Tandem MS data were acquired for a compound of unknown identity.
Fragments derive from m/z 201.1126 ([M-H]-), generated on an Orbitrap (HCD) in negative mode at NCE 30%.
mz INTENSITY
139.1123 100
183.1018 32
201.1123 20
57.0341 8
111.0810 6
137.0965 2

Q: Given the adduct [M-H]-, what is the neutral mass? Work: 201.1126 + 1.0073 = 202.1199 Da.
Of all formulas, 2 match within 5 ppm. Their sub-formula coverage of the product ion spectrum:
C10H18O4 -3.1 ppm, 100%
C11H19FS +3.6 ppm, 0%
Unlike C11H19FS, C10H18O4 can explain m/z 139.1123, namely as C9H15O-.
Top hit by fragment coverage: C10H18O4 [-3.1 ppm, RDBE 2]
Going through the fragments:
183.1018 C10H15O3-, loss of water (H2O)
139.1123 C9H15O-, loss of CH2O3
111.0810 C7H11O-, loss of C3H6O3
57.0341 C3H5O-, loss of C7H12O3
Compound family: Lipids and lipid-like molecules > Fatty Acyls > Fatty acids and conjugates
Best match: sebacic acid (C10H18O4), SMILES O=C(O)CCCCCCCCC(=O)O
